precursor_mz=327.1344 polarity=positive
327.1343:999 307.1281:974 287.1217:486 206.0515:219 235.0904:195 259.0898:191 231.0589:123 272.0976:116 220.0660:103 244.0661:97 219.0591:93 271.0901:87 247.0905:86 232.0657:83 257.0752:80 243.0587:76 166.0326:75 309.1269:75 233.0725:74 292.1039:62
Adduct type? [M+H]+. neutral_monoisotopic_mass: 326.1264. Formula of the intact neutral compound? C16H20F2N2OS. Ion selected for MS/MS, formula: C16H21F2N2OS+. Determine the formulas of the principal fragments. 307.1281 C16H20FN2OS+; 287.1217 C16H19N2OS+; 272.0976 C15H16N2OS+; 259.0898 C14H15N2OS+; 235.0904 C12H15N2OS+; 231.0589 C12H11N2OS+; 220.0660 C11H12N2OS+; 206.0515 C10H10N2OS+. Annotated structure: CC(C)(C)c1cc2c(=O)[nH]c(C3CCCC(F)(F)C3)nc2s1. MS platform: Bruker timsTOF Pro 2. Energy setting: stepped 20/40/60 eV. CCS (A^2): 176.9.
